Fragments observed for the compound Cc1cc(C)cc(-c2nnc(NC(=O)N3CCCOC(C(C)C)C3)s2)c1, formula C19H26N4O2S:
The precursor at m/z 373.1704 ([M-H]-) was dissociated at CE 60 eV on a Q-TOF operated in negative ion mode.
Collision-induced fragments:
over 30%: 112.113; 210.125 | 5 to 30%: 84.082; 110.098; 180.115
Ion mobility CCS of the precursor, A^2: 204.2
